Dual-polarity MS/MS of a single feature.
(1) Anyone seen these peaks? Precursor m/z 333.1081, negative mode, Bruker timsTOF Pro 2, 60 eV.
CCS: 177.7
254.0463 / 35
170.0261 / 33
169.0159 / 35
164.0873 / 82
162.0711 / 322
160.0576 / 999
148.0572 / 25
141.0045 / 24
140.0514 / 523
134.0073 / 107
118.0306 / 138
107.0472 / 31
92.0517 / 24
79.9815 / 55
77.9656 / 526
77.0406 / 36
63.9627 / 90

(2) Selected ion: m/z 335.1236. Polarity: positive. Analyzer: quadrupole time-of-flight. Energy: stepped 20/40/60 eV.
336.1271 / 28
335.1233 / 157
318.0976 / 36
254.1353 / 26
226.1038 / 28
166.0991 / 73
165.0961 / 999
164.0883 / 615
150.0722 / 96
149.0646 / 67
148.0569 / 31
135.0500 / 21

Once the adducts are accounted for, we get 334.1154 from 333.1081 as [M-H]-; 334.1163 from 335.1236 as [M+H]+.
Q: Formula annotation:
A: C17H19FN2O2S
Q: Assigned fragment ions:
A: from the [M-H]- precursor, 162.0711 C10H9FN-; 160.0576 C10H7FN-; 134.0073 C7H4NS-; 77.9656 NO2S-; 63.9627 O2S-
Q: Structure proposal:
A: c1(S(N)(=O)=O)ccccc1CN1CCCc2cc(F)cc(C)c21
